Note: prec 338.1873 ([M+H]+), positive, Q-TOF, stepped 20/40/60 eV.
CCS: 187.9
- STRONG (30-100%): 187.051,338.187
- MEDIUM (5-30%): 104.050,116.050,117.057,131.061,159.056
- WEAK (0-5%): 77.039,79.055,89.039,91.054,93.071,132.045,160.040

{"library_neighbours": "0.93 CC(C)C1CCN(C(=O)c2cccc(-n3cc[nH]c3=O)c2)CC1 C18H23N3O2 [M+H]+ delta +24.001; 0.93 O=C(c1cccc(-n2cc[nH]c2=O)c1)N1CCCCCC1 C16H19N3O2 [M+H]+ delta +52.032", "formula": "C20H23N3O2", "smiles": "C1CC1C1CC(C2CC2)CN1C(=O)c1ccc(-n2cc[nH]c2=O)cc1"}
